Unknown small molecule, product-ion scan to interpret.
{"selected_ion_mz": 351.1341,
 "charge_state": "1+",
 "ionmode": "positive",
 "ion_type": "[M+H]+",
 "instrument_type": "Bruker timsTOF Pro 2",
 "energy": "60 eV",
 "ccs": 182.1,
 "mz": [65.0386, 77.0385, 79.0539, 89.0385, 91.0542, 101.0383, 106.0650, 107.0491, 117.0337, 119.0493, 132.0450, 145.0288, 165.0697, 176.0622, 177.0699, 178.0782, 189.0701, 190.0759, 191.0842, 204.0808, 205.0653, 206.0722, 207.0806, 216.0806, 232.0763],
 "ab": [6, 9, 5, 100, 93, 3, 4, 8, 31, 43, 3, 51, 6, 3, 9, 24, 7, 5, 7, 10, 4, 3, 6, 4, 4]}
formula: C20H18N2O4
smiles: CCNC(=O)c1cccc(CNC(=O)c2cc3ccccc3c(=O)o2)c1
name: N-{[3-(ethylcarbamoyl)phenyl]methyl}-1-oxo-1H-isochromene-3-carboxamide
